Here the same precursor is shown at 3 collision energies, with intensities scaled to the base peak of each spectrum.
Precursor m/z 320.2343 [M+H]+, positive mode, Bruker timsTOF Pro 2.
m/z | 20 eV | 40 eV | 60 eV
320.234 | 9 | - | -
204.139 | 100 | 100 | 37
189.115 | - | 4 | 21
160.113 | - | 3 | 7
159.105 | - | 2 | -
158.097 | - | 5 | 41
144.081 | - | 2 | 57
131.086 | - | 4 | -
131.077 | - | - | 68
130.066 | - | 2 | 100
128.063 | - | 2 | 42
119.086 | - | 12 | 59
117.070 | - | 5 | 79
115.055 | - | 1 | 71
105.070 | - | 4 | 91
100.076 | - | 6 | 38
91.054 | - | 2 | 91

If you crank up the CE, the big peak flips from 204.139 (C13H18NO+) to 130.066 (C9H8N+).
Major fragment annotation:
204.139 C13H18NO+, 189.115 C12H15NO+, 158.097 C11H12N+, 144.081 C10H10N+, 130.066 C9H8N+, 128.063 C10H8+, 119.086 C9H11+, 117.070 C9H9+
Predicted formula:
C18H29N3O2
Give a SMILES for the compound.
Cc1ccccc1C(CN1CCOCC1)NCC(=O)NC(C)C
